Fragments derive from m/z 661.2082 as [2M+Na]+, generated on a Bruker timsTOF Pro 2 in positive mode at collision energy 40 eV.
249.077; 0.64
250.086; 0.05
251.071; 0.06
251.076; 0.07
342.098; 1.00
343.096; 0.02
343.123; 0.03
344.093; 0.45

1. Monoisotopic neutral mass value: 319.1088
2. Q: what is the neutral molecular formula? C16H18ClN3O2
3. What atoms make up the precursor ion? C32H36Cl2N6NaO4+
4. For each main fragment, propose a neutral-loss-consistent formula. 342.098 C16H18ClN3NaO2+
5. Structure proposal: CCCN(CC(=O)Nc1ccc(Cl)cc1)C(=O)c1ccc[nH]1
